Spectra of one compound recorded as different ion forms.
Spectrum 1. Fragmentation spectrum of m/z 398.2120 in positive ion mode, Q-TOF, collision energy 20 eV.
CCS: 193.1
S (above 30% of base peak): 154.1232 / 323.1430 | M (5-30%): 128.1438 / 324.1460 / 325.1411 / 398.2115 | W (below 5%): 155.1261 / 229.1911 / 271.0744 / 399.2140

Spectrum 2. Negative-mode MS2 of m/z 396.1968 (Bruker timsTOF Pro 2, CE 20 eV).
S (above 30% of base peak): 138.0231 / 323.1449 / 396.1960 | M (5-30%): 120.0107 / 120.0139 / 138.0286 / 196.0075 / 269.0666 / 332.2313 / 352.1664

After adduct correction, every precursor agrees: 397.2047 from 398.2120 as [M+H]+, 397.2041 from 396.1968 as [M-H]-.
Question: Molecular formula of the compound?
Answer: C19H31N3O4S
Question: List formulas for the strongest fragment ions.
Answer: from the [M-H]- precursor, 323.1449 C16H23N2O3S-; 138.0231 C3H8NO3S-; 120.0139 C3H6NO2S-
Question: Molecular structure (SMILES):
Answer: CCC1CCC(C)N(C(=O)NCc2ccccc2S(=O)(=O)N(C)CCO)C1
